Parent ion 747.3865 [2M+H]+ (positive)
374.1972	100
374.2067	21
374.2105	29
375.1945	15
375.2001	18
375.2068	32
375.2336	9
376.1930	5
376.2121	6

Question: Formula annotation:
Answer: C22H23N5O
Question: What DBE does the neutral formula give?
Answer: 14
Question: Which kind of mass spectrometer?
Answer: Bruker timsTOF Pro 2
Question: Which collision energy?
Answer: 40 eV
Question: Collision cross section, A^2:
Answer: 282.7
